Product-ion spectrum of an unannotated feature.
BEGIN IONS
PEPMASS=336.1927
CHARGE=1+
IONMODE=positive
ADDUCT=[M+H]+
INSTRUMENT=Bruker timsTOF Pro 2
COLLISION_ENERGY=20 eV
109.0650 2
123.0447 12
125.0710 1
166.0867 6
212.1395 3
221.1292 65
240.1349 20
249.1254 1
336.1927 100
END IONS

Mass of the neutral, [M+H]+ basis: 336.1927 - 1.0073 = 335.1854 Da
How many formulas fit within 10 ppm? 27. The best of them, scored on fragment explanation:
C14H26FN3O5 -0.7 ppm, 94%
C10H25N9O2S +0.7 ppm, 100%
C17H25N3O4 +2.7 ppm, 100%
C15H22FN7O -4.7 ppm, 100%
C11H26N7O3P +5.8 ppm, 100%
Tie-break: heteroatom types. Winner C17H25N3O4 (+2.7 ppm, RDBE 7); runner-up C10H25N9O2S needs more element kinds.
My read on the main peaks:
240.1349 C11H18N3O3+, loss of C6H8O
221.1292 C12H17N2O2+, loss of C5H9NO2
212.1395 C10H18N3O2+, loss of C7H8O2
166.0867 C9H12NO2+, loss of C8H14N2O2
123.0447 C7H7O2+, loss of C10H19N3O2
Pieces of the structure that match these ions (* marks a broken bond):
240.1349 *C(=O)N1CCN(CC(=O)N2CCOCC2)CC1
221.1292 *CN1CCN(C(=O)c2oc(C)cc2C)CC1
212.1395 *N1CCN(CC(=O)N2CCOCC2)CC1
123.0447 *C(=O)c1oc(C)cc1C
Structure: Cc1cc(C)c(C(=O)N2CCN(CC(=O)N3CCOCC3)CC2)o1 (C17H25N3O4).
